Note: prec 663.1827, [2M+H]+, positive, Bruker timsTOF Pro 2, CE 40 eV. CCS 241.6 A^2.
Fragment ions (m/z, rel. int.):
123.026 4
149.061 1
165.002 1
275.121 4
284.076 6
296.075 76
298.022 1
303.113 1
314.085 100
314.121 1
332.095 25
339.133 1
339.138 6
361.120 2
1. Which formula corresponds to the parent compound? C17H17NO4S
2. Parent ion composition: C34H35N2O8S2+
3. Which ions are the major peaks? 332.095 C17H18NO4S+, 314.085 C17H16NO3S+, 296.075 C17H14NO2S+, 123.026 C7H7S+
4. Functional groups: carboxylic acid; amide; benzene ring; thiophene
5. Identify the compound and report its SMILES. O=C(O)c1cccc(CCNC(=O)c2cc3c(s2)CCOC3)c1
